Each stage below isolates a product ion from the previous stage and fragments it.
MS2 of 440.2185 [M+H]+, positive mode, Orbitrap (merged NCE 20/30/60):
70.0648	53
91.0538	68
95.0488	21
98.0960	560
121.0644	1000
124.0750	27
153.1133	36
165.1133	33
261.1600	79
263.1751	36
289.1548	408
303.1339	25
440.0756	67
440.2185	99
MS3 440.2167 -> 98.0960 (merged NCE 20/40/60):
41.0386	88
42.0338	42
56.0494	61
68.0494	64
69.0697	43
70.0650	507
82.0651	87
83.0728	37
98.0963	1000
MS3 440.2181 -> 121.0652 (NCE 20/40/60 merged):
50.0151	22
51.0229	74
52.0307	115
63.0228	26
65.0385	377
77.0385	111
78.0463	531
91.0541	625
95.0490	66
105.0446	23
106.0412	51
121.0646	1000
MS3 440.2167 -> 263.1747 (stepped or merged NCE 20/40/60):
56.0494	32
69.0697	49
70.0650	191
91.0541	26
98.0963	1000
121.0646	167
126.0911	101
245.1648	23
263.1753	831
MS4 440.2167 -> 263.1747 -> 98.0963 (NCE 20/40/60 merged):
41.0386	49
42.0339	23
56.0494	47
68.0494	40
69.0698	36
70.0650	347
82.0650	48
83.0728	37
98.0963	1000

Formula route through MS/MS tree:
C24H30N3O5+ -(C18H18N2O5)-> C6H12N+
C24H30N3O5+ -(C16H21N3O4)-> C8H9O+
C24H30N3O5+ -(C9H7NO3)-> C15H23N2O2+ -(C9H11NO2)-> C6H12N+
formula	C24H29N3O5
name	N1-(2,3-DIHYDRO-1,4-BENZODIOXIN-6-YL)-N3-[(3-METHOXYPHENYL)METHYL]-3-METHYLPIPERIDINE-1,3-DICARBOXAMIDE
smiles	COc1cccc(CNC(=O)C2(C)CCCN(C(=O)Nc3ccc4c(c3)OCCO4)C2)c1
